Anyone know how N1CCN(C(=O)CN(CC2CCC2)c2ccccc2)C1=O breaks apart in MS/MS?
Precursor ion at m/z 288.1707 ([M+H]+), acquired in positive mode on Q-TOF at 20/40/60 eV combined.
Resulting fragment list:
- large, 30-100%: 106.066 [C7H8N+] / 127.051 [C5H7N2O2+] / 288.171 [C16H22N3O2+]
- medium, 5-30%: 174.129 [C12H16N+] / 87.056 [C3H7N2O+] / 220.109 [C11H14N3O2+] / 77.039 [C6H5+] / 202.098 [C11H12N3O+]
